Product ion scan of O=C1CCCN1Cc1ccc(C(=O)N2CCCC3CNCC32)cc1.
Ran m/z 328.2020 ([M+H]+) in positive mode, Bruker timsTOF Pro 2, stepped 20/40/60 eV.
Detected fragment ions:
strong (>30%): 202.087 [C12H12NO2+] 328.202 [C19H26N3O2+]
medium (5-30%): 174.093 [C11H12NO+] 89.039 [C7H5+] 91.055 [C7H7+]
weak (<5%): 105.034 [C7H5O+] 98.061 [C5H8NO+]
